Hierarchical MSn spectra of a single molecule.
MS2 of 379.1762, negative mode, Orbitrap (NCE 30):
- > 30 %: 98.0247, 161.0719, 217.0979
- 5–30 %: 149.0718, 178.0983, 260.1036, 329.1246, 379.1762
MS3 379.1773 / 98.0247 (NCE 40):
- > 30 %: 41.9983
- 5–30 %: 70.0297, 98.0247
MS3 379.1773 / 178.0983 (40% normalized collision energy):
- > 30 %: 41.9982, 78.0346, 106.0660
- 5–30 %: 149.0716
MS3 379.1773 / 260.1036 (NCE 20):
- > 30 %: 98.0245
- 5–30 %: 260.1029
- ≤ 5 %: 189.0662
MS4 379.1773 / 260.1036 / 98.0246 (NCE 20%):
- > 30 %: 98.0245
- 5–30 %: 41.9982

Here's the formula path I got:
C21H23N4O3-, minus C17H19N3O gives C4H4NO2-
C21H23N4O3-, minus C12H11NO2 gives C9H12N3O-
C21H23N4O3-, minus C8H9N gives C13H14N3O3-, minus C9H10N2O gives C4H4NO2-
ADDUCT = [M-H]-
FORMULA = C21H24N4O3
SMILES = O=C(CCNC(=O)C1CC(=O)N(Cc2ccccc2)C1)NCc1cccnc1
